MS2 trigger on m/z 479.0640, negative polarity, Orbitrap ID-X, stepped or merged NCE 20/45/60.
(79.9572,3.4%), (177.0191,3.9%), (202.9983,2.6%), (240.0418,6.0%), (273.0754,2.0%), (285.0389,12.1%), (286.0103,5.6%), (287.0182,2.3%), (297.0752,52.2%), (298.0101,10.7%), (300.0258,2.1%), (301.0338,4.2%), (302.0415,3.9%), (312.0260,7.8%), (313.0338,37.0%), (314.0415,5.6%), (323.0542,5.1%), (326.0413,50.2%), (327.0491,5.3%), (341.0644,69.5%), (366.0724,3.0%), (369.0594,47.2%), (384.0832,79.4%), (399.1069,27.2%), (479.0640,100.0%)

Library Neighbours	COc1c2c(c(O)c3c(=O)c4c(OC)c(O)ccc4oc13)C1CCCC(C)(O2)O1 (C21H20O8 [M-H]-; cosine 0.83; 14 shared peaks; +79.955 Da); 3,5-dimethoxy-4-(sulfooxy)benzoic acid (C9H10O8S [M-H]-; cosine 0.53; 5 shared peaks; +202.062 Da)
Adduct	[M-H]-
Neutral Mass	480.0726
Formula	C21H20O11S
Fragments	399.1069 C21H19O8-, 384.0832 C20H16O8-, 369.0594 C19H13O8-, 341.0644 C18H13O7-, 240.0418 C14H8O4-
Class	1-benzopyrans
Smiles	COc1c2c(c(O)c3c(=O)c4c(OC)c(OS(=O)(=O)O)ccc4oc13)C1CCCC(C)(O2)O1
